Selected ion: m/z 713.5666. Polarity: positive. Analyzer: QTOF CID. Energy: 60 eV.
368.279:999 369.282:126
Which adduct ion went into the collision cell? [2M+Na]+
What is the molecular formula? C20H35N5
Ion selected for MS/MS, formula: C40H70N10Na+
What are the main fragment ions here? 368.279 C20H35N5Na+
